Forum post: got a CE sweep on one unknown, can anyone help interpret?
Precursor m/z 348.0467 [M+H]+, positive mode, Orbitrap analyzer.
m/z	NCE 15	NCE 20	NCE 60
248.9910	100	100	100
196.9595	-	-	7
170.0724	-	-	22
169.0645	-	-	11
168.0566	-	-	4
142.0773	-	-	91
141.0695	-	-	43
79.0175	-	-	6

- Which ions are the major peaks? 248.9910 C12H10BrO+; 169.0645 C12H9O+; 142.0773 C11H10+; 141.0695 C11H9+
- Predicted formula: C14H14BrN5O
- Resolved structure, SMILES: Cc1cc(-c2ccc(CNc3nnnn3C)o2)ccc1Br
- Can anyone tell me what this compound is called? N-{[5-(4-bromo-3-methylphenyl)furan-2-yl]methyl}-1-methyl-1H-tetrazol-5-amine
